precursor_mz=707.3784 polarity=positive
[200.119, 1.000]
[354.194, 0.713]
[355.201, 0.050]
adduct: [2M+H]+
neutral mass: 353.1852
formula: C19H23N5O2
smiles: N#Cc1ccccc1N1CCN(Cc2nnc(C3CCCOC3)o2)CC1
instrument: Bruker timsTOF Pro 2
collision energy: 40 eV
ccs: 259.2
